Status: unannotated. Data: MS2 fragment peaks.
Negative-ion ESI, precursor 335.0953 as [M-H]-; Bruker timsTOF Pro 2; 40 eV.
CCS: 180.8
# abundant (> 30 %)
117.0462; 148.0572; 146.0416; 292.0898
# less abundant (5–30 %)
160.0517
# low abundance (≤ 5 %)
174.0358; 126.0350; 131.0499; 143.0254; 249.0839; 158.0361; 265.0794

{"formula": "C18H13FN4O2", "smiles": "O=C(Cc1c[nH]c2cc(F)ccc12)Nc1ccc(-c2nnco2)cc1"}
